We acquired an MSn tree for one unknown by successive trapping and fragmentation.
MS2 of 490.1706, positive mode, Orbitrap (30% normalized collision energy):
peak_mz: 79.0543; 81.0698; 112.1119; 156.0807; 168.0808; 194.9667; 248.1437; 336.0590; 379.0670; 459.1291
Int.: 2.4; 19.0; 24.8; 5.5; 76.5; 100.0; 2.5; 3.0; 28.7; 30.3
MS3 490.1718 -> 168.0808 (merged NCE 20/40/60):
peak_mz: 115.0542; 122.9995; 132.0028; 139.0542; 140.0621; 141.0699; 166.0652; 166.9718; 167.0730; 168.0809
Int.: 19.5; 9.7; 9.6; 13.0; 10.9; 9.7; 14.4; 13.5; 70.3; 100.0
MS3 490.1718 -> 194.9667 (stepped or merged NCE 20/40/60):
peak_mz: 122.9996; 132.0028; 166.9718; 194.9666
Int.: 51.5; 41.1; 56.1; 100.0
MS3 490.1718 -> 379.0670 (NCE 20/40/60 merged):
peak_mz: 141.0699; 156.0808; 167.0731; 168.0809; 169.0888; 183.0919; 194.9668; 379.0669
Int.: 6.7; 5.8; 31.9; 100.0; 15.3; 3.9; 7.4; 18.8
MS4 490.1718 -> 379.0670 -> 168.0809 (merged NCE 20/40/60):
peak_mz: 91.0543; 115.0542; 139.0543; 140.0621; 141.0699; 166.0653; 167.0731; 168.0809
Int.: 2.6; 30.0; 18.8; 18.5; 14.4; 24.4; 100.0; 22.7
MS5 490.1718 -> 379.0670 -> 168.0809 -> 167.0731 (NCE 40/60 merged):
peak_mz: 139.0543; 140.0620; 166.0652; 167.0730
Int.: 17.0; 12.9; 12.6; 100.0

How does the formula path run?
C28H29ClN3OS+ -(C16H19ClN2OS)-> C12H10N+
C28H29ClN3OS+ -(C19H25N3)-> C9H4ClOS+
C28H29ClN3OS+ -(C7H13N)-> C21H16ClN2OS+ -(C9H6ClNOS)-> C12H10N+ -(H)-> C12H9N+
ADDUCT	[M+H]+
FORMULA	C28H28ClN3OS
SMILES	CNC1CCC(N(Cc2cccc(-c3ccncc3)c2)C(=O)c2sc3ccccc3c2Cl)CC1
